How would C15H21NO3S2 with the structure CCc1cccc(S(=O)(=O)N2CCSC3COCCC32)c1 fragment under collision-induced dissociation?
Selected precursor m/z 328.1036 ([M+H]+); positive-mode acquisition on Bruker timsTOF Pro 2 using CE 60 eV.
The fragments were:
{"MZ": [77.039, 79.055, 80.050, 82.066, 83.050, 85.011, 86.007, 87.027, 88.022, 98.061, 100.022, 103.055, 105.070, 114.038, 115.022, 128.053], "i": [79, 77, 4, 7, 100, 35, 6, 5, 17, 12, 5, 74, 65, 34, 3, 14], "annotation": ["C6H5+", "C6H7+", "C5H6N+", "C5H8N+", "C5H7O+", "C4H5S+", "", "C4H7S+", "", "C5H8NO+", "C4H6NS+", "C8H7+", "C8H9+", "C5H8NS+", "C5H7OS+", "C6H10NS+"]}
Collision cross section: 171.4
